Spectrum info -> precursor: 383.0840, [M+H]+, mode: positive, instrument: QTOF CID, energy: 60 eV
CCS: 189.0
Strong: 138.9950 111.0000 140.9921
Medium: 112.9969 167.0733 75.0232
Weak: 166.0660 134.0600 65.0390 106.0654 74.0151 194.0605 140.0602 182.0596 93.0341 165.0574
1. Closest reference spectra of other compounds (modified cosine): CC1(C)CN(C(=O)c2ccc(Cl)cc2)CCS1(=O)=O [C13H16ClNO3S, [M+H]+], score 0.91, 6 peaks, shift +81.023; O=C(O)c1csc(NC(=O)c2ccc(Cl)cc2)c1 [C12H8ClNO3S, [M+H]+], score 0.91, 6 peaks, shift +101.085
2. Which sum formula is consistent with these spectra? C17H19ClN2O4S
3. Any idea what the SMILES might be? CCOc1ccc(NC(=O)c2ccccc2Cl)cc1S(=O)(=O)N(C)C
